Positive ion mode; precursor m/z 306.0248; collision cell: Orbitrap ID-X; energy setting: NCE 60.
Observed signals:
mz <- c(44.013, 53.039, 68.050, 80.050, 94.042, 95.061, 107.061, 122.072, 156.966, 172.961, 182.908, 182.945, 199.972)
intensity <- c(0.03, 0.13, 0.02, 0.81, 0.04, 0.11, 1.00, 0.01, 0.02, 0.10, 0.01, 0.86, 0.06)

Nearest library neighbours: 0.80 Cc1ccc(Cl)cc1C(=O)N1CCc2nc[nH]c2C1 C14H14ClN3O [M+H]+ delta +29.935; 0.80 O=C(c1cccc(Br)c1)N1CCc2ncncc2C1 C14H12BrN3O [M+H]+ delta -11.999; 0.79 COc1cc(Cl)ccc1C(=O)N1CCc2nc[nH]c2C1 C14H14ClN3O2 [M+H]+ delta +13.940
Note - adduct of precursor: [M+H]+
Based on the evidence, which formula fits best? C13H12BrN3O
Which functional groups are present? amide, benzene ring, imidazole, aryl bromide
Assigned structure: O=C(c1ccc(Br)cc1)N1CCc2nc[nH]c2C1
